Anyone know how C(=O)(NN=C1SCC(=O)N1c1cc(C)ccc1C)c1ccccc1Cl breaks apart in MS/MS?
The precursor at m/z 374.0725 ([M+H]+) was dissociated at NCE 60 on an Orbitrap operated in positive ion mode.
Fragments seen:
ProductMz  Intensity  label
46.995     6          CH3S+
91.054     9          C7H7+
105.070    6          C8H9+
117.057    6          C8H7N+
118.065    14         C8H8N+
120.081    9          C8H10N+
130.065    6          C9H8N+
132.081    18         C9H10N+
133.088    8          C9H11N+
134.096    10         C9H12N+
138.010    12         C7H5ClN+
138.994    100        C7H4ClO+
139.006    13
145.076    81         C9H9N2+
146.060    13         C9H8NO+
146.084    6          C9H10N2+
147.092    42         C9H11N2+
163.045    6          C9H9NS+
177.048    28         C9H9N2S+
191.064    10         C10H11N2S+
